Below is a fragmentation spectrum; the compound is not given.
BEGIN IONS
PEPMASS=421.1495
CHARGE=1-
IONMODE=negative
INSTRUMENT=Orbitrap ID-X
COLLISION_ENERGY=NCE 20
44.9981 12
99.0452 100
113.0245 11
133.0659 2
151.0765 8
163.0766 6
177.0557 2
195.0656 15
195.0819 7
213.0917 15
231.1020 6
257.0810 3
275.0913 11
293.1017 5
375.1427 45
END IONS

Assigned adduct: [M+HCOO]-. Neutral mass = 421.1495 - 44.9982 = 376.1513 Da.
Exam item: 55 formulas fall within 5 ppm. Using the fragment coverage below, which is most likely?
C21H25FO3S +1.2 ppm, 100%
C20H24O7 -2.4 ppm, 100%
C15H21N8O2P -3.2 ppm, 100%
Equal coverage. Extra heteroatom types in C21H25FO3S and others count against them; C20H24O7 stands (-2.4 ppm, RDBE 9).
Assigned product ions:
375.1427 C20H23O7-, loss of formic acid from the adduct (CH2O2)
275.0913 C15H15O5-, loss of C6H10O4
213.0917 C14H13O2-, loss of C7H12O7
99.0452 C5H7O2-, loss of C16H18O7
44.9981 CHO2-, loss of C20H24O7
So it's C=C1C(=O)CC2OC2(C)CC2OC(=O)C(=C)C2C(O)C1OC(=O)C(C)=CC, which fits C20H24O7.
Compound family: Fatty Acyls / Fatty acid esters
